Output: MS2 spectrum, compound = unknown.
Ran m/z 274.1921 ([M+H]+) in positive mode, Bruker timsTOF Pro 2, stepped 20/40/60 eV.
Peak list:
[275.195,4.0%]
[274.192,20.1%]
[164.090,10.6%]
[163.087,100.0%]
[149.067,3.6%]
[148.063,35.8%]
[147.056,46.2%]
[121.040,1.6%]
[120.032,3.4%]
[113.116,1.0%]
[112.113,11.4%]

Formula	C16H23N3O
Smiles	C1(C2CN(C(=O)Nc3ccc(C(C)C)nc3)C2)CCC1
